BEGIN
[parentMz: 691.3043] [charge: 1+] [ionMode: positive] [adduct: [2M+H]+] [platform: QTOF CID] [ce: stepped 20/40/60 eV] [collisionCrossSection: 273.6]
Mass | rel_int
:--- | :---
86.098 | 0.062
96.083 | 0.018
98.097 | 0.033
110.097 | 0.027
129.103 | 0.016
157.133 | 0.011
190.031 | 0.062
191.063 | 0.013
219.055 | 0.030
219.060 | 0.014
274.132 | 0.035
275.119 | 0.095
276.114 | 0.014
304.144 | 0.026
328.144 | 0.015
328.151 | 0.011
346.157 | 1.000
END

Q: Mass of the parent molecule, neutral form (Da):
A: 345.1489
Q: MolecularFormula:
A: C18H20FN3O3
Q: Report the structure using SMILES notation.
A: O=C1CCN(C(=O)c2cc3cc(F)ccc3nc2O)CCCCCN1
Q: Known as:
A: 5-(6-fluoro-2-hydroxyquinoline-3-carbonyl)-1,5-diazecan-2-one
